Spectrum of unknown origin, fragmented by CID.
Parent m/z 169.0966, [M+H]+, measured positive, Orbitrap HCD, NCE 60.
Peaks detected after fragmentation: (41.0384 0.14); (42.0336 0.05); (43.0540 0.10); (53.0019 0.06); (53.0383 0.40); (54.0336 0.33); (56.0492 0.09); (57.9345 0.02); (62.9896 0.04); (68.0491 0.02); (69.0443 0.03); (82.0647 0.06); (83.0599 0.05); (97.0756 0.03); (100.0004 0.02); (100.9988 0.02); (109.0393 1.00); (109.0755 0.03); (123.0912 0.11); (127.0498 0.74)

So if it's [M+H]+, the molecule itself is 169.0966 - 1.0073 = 168.0893 Da.
The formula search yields C8H12N2O2 as the only fit within 5 ppm (error -3.3 ppm; RDBE 4).
So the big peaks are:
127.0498 C5H7N2O2+, loss of propene (C3H6)
123.0912 C7H11N2+, loss of formic acid (or H2O + CO) (CH2O2)
109.0755 C6H9N2+, loss of C2H4O2
109.0393 C5H5N2O+, loss of C3H8O
97.0756 C5H9N2+, loss of C3H4O2
83.0599 C4H7N2+, loss of C4H6O2
69.0443 C3H5N2+, loss of C5H8O2
43.0540 C3H7+, loss of C5H6N2O2
41.0384 C3H5+, loss of C5H8N2O2
Bond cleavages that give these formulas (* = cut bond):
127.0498 *n1nc(C(=O)O)cc1C
123.0912 *c1cc(C)n(C(C)C)n1
109.0393 *C(=O)c1cc(C)n(*)n1
83.0599 *c1cc(C)n(*)n1
In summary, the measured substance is Cc1cc(C(=O)O)nn1C(C)C, of composition C8H12N2O2.
